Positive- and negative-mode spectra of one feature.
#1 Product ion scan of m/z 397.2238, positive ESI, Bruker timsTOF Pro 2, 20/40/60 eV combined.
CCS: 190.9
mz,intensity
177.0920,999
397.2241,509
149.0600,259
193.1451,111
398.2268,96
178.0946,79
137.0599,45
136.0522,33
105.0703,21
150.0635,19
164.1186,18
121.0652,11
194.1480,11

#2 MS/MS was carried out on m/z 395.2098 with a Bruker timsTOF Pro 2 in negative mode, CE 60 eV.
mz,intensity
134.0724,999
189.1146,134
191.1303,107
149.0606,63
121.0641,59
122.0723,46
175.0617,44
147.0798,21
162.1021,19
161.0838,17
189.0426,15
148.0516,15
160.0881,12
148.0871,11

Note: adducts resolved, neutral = 396.2165 from 397.2238 as [M+H]+, 396.2171 from 395.2098 as [M-H]-.
Neutral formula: C22H28N4O3. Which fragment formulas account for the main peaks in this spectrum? from the [M+H]+ precursor, 193.1451 C10H17N4+, 177.0920 C11H13O2+, 149.0600 C9H9O2+, 137.0599 C8H9O2+. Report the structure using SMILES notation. CC(C)(C(=O)N1CCCC(c2n[nH]c(C3CC3)n2)C1)c1ccc2c(c1)OCCO2.
